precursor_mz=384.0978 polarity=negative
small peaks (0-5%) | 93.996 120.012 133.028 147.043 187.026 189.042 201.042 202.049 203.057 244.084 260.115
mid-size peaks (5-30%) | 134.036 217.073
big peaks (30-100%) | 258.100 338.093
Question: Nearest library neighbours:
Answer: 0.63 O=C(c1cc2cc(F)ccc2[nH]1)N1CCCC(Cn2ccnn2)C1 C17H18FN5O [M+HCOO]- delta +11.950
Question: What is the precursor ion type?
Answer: [M+HCOO]-
Question: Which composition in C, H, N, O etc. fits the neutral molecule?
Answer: C13H17N5O4S
Question: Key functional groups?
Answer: amide; sulfonamide; pyridine; piperazine; imidazole
Question: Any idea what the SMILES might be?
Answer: CC1CN(C(=O)c2cnc3[nH]c(=O)[nH]c3c2)CCN1S(C)(=O)=O
Question: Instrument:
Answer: Orbitrap ID-X
Question: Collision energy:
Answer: NCE 15/20/60 merged
